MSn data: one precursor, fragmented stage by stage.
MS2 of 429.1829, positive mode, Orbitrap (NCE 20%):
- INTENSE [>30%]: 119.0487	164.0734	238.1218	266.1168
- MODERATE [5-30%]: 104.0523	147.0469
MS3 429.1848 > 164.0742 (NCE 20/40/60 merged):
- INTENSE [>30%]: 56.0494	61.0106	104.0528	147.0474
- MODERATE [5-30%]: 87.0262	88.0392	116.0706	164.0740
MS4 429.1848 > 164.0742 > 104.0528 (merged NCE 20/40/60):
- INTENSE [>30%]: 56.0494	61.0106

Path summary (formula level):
C23H29N2O4S+ -(C17H15NO2)-> C6H14NO2S+ -(C2H4O2)-> C4H10NS+
Question: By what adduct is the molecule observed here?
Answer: [M+H]+
Question: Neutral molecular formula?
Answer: C23H28N2O4S
Question: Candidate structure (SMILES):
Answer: COC(=O)C(CCSC)NC(=O)C(Cc1ccccc1)NC(=O)c1ccc(C)cc1
